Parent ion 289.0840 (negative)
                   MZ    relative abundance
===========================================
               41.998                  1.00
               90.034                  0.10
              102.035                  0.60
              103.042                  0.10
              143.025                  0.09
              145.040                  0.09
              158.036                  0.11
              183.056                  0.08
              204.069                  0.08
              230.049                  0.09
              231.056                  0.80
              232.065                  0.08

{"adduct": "[M-H]-", "formula": "C15H10N6O", "smiles": "n1[nH]nnc1-c1cccc(NC(=O)c2cccc(C#N)c2)c1", "name": "3-Cyano-N-[3-(1H-tetrazol-5-yl)-phenyl]-benzamide", "instrument": "Orbitrap ID-X", "collision_energy": "60% (normalized)"}
